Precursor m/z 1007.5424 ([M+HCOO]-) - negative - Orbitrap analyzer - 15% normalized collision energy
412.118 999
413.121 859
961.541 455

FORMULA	C48H82O19
NEUTRAL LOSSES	CH2O2 (formic acid from the adduct) to 961.541
CLASS	Lipids and lipid-like molecules > Steroids and steroid derivatives
NAME	Mogroside III A1
SMILES	OC1C(CO)OC(OCC2OC(OC(CCC(C)C3CCC4(C)C5CC=C6C(CCC(O)C6(C)C)C5(C)C(O)CC34C)C(C)(C)O)C(OC3OC(CO)C(O)C(O)C3O)C(O)C2O)C(O)C1O
